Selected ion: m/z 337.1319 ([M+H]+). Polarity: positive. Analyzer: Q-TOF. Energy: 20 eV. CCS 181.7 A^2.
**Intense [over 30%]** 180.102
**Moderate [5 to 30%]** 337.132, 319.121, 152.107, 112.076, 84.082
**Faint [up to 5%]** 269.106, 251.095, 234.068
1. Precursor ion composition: C17H22ClN2O3+
2. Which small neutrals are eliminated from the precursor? H2O (water) to 319.121
3. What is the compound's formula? C17H21ClN2O3
4. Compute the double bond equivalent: 8
5. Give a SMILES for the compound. Cc1cc(Cl)cc(NC(=O)C2CCCN(C(=O)C3CC3)C2)c1O
6. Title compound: N-(5-chloro-2-hydroxy-3-methylphenyl)-1-cyclopropanecarbonylpiperidine-3-carboxamide
